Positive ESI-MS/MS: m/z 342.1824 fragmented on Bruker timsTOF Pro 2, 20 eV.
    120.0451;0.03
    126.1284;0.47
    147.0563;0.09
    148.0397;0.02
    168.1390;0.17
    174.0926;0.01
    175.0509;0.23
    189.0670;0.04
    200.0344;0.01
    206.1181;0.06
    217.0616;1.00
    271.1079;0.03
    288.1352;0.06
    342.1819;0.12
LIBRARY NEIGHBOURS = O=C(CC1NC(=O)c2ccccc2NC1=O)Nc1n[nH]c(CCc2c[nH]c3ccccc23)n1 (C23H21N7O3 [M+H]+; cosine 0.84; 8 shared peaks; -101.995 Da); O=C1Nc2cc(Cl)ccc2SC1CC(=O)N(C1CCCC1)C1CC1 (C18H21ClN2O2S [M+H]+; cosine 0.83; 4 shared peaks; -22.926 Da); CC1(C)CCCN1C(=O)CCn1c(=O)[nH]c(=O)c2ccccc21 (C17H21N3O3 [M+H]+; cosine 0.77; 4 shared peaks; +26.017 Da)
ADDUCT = [M+H]+
FORMULA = C19H23N3O3
GROUPS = amide; lactam; benzene ring
SMILES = c1ccc2c(c1)NC(=O)C(CC(=O)N(C1CCC1)C1CCC1)NC2=O
